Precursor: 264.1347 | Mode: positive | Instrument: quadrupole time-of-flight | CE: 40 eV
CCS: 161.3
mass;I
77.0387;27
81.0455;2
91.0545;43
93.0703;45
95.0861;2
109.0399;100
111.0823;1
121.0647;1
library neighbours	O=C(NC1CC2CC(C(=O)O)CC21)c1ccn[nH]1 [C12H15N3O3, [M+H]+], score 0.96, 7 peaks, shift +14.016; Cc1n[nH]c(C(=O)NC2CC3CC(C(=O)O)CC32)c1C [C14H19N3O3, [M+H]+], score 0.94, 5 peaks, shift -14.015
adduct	[M+H]+
formula	C13H17N3O3
groups	carboxylic acid; amide; pyrazole
smiles	Cc1c[nH]nc1C(=O)NC1CC2CC(C(=O)O)CC21
